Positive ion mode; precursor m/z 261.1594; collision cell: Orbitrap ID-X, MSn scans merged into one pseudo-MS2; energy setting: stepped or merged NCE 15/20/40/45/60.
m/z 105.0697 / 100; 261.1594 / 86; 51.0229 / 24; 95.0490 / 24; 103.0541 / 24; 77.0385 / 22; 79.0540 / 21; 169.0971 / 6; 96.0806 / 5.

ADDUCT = [M+H]+
FORMULA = C15H20N2O2
FRAGMENTS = 105.0697 C8H9+; 103.0541 C8H7+; 95.0490 C6H7O+; 77.0385 C6H5+; 51.0229 C4H3+
RDBE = 7
GROUPS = tertiary amine, carbamate, benzene ring, piperidine
SMILES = O=C1NCC2(CCN(CCc3ccccc3)CC2)O1
NAME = fenspiride
